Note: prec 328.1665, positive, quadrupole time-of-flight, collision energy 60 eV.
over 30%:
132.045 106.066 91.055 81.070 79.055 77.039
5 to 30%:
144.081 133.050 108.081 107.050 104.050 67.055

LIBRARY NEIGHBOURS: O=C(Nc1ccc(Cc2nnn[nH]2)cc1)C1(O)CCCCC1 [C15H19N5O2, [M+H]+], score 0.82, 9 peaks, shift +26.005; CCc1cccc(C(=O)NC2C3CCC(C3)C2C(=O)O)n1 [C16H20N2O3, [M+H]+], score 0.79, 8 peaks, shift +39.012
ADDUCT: [M+H]+
NEUTRAL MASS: 327.1583
FORMULA: C18H21N3O3
FRAGMENTS: 132.045 C8H6NO+, 106.066 C7H8N+, 79.055 C6H7+
SMILES: O=C(CC1(C(=O)O)CCCC1)Nc1cccc(Cn2cccn2)c1
